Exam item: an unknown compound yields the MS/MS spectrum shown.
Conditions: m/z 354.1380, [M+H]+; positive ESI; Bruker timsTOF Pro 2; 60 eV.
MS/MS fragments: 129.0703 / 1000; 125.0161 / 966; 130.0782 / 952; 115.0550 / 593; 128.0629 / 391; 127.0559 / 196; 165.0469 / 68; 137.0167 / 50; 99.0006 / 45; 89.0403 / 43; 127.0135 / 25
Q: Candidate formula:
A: C20H20ClN3O
Q: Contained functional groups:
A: secondary amine, benzene ring, pyridine, pyrimidine, aryl chloride
Q: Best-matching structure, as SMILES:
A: Cc1cccn2c(=O)cc(CNC(c3ccc(Cl)cc3)C3CC3)nc12
